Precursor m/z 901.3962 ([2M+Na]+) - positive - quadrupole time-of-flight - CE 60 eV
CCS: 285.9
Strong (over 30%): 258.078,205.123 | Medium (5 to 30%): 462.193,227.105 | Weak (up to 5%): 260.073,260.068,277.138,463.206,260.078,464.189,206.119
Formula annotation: C22H33NO6S
Note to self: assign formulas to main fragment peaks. 462.193 C22H33NNaO6S+, 258.078 C9H17NNaO4S+, 227.105 C13H16NaO2+, 205.123 C13H17O2+
Moieties: ester, amide, sulfone, phenol, benzene ring
Propose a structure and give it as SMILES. C(C)(OC(=O)c1cc(C(C)C)cc(C(C)C)c1O)C(=O)N(CC)C1CCS(=O)(=O)C1
